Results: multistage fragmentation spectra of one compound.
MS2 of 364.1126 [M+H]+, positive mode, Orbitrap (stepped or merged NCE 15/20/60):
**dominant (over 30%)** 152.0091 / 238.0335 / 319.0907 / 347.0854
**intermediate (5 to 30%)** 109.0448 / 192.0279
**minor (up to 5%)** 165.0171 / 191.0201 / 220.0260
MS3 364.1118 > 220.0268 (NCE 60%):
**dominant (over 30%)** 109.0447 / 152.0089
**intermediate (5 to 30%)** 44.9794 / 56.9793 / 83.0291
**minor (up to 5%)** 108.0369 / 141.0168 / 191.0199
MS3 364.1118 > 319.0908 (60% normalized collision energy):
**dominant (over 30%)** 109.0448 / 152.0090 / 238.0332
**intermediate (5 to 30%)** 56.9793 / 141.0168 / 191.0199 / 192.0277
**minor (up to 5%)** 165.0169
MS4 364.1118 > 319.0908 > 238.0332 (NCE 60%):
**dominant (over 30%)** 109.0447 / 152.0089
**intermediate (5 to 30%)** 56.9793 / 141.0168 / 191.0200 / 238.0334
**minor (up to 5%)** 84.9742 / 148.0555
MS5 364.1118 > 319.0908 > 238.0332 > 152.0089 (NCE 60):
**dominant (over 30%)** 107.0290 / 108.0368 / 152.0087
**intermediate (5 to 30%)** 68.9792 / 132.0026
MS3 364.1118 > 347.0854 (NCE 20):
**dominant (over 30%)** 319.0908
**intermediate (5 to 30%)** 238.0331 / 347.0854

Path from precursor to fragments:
C17H19FN3O3S+ -(CH3NO)-> C16H16FN2O2S+
C17H19FN3O3S+ -(H3N)-> C17H16FN2O3S+
1. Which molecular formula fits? C17H18FN3O3S
2. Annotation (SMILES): CC1OCCN(C(=O)c2csc(Cc3ccccc3F)n2)C1C(N)=O
